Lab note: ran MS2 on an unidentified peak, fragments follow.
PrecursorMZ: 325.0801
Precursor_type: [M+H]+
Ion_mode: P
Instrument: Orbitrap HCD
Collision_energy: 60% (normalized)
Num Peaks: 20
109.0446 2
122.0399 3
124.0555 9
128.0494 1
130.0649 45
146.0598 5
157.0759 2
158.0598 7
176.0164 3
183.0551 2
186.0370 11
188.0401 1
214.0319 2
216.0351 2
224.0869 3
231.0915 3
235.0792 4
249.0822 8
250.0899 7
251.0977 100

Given [M+H]+, one obtains M = 325.0801 - 1.0073 = 324.0728 Da.
Filtering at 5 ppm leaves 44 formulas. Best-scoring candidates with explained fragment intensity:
C8H11F3N8OS -0.1 ppm, 100%
C11H21N2O3PS2 -0.9 ppm, 62%
C18H13FN2OS -1.4 ppm, 100%
C12H21ClN2O2S2 -1.5 ppm, 60%
C11H10F2N8S +3.4 ppm, 90%
The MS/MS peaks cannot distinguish C18H13FN2OS from C8H11F3N8OS. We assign C18H13FN2OS (-1.4 ppm error, RDBE 13).
Can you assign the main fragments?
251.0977 C16H12FN2+, loss of C2H2OS
250.0899 C16H11FN2+, loss of C2H3OS
249.0822 C16H10FN2+, loss of C2H4OS
186.0370 C11H8NS+, loss of C7H6FNO
146.0598 C9H8NO+, loss of C9H6FNS
130.0649 C9H8N+, loss of C9H6FNOS
124.0555 C7H7FN+, loss of C11H7NOS
Matched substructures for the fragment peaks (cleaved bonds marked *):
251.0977 *C(c1ccc2ccccc2n1)N(*)c1ccc(F)cc1
250.0899 *C(c1ccc2ccccc2n1)N(*)c1ccc(F)cc1
249.0822 *C(c1ccc2ccccc2n1)N(*)c1ccc(F)cc1
186.0370 *CSC(*)c1ccc2ccccc2n1
Confirmed: c1cc(F)ccc1N1C(=O)CSC1c1ccc2ccccc2n1 (C18H13FN2OS).
